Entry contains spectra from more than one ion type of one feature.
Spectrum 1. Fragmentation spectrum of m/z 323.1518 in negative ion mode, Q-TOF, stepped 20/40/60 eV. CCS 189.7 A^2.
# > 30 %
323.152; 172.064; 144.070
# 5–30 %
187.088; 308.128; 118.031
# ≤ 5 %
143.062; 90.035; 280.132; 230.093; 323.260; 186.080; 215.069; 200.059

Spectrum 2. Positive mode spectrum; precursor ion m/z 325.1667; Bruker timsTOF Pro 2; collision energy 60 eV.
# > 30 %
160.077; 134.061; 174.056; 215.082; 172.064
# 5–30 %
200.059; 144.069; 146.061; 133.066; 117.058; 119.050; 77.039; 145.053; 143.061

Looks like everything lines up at 324.1591 from 323.1518 as [M-H]-; 324.1594 from 325.1667 as [M+H]+ neutral.
FORMULA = C18H20N4O2
FRAGMENTS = from the [M+H]+ precursor, 215.082 C12H11N2O2+; 200.059 C11H8N2O2+; 172.064 C10H8N2O+; 144.069 C9H8N2+; 77.039 C6H5+
SMILES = COc1cccc(-c2nc(C(=O)NC3CCC(C#N)C3)c(C)[nH]2)c1
